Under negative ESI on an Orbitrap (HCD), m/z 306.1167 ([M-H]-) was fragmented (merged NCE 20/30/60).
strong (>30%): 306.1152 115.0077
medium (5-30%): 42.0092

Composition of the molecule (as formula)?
C16H21NO3S
Structure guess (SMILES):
N(CCC(CCO)c1cccs1)C(=O)c1cc(C)oc1C
